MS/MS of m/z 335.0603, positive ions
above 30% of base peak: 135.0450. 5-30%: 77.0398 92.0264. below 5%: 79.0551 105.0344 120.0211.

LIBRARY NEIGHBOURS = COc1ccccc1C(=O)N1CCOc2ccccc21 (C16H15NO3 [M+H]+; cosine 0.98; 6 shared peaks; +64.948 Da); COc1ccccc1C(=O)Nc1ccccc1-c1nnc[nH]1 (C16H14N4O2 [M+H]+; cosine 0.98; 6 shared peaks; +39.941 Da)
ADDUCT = [M+H]+
CANDIDATE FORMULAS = C10H10N10S2 (-0.3 ppm), C13H13ClF2N2O4 (-0.5 ppm), C16H12ClFN2O3 (+2.9 ppm), C20H12FO2P (-8.6 ppm); 108 CHNOPSFCl formulas within 10 ppm
FORMULA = C16H12ClFN2O3
SMILES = c1(OC)ccccc1-c1nnc(COc2ccc(Cl)c(F)c2)o1
INSTRUMENT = Bruker timsTOF Pro 2
COLLISION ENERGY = 60 eV
CCS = 177.0
